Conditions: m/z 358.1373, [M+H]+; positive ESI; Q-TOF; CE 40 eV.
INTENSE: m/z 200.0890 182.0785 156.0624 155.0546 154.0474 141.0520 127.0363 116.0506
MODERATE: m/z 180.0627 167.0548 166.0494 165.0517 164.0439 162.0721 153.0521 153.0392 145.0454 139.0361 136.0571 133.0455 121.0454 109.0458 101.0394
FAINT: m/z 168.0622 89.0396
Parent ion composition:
C19H18F2N3O2+
What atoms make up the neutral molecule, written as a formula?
C19H17F2N3O2
Moieties:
nitrile, urea, benzene ring, morpholine, aryl fluoride
Please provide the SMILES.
N#Cc1ccc(CNC(=O)N2CCOC(c3ccc(F)c(F)c3)C2)cc1
